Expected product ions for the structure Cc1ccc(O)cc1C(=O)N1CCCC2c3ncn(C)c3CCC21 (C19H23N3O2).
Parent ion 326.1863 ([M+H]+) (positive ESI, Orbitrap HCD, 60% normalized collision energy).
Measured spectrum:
77.0383=2.2
79.0539=10.9
95.0488=7.2
95.0600=2.6
106.0649=2.2
107.0488=56.0
123.0438=5.6
123.0915=2.2
125.0594=17.2
133.0758=3.6
135.0438=100.0
147.0916=2.9
175.1230=7.8
192.1495=2.6
